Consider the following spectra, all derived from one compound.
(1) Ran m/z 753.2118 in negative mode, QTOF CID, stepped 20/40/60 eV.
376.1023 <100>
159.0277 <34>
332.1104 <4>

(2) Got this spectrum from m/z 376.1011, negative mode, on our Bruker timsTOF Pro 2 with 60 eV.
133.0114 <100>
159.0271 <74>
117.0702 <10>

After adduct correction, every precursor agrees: 377.1095 from 753.2118 as [2M-H]-, 377.1084 from 376.1011 as [M-H]-.
1. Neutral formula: C22H19NO3S
2. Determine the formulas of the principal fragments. from the [M-H]- precursor, 159.0271 C10H7S-; 117.0702 C9H9-
3. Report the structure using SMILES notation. O=C(O)C1CN(C(=O)c2sccc2-c2ccccc2)CC1c1ccccc1
